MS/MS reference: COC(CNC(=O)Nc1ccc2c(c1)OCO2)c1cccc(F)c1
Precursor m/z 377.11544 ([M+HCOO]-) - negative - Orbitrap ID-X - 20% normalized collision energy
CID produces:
strong (>30%): 44.99763 136.03963 331.10892
medium (5-30%): 41.99799 136.05595 179.04526
weak (<5%): 299.08273
